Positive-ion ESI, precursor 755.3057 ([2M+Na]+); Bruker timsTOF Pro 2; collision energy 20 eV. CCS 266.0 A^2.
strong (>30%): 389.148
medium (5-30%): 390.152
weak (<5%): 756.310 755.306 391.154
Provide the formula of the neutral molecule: C21H22N2O4
